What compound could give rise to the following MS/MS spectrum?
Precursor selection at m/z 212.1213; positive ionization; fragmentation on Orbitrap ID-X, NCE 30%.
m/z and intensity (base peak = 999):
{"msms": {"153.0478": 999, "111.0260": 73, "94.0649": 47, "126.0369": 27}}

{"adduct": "[M+H]+", "precursor_ion": "C10H18N3S+", "fragments": "153.0478 C7H9N2S+", "formula": "C10H17N3S", "rdbe": "4", "class": "Organonitrogen compounds / Amines", "groups": "secondary amine, thiazole", "smiles": "CCCNC1CCc2nc(N)sc2C1"}
